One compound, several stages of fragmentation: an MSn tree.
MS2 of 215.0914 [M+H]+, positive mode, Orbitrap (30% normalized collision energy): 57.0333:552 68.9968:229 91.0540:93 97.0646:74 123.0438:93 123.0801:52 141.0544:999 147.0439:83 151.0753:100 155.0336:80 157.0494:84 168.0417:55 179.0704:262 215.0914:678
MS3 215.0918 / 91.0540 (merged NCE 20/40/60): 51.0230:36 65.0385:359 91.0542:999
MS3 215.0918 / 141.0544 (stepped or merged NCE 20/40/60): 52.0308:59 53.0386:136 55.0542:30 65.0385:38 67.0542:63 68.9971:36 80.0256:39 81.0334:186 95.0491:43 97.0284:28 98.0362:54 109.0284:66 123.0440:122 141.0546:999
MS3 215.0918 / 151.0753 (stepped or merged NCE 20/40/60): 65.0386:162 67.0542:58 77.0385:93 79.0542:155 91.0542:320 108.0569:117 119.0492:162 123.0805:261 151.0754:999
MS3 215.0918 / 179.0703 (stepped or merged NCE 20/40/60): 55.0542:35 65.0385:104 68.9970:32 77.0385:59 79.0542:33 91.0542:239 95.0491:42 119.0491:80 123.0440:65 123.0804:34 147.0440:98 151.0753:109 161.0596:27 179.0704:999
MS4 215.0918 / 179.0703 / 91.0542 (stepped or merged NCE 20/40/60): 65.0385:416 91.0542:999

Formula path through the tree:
C10H15O5+, minus C3H6O2 gives C7H9O3+
C10H15O5+, minus CH4O3 gives C9H11O2+
C10H15O5+, minus H4O2 gives C10H11O3+
What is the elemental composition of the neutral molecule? C10H14O5. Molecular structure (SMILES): CCC(O)c1oc(=O)cc(OC)c1CO. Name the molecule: (-)-annularin C.
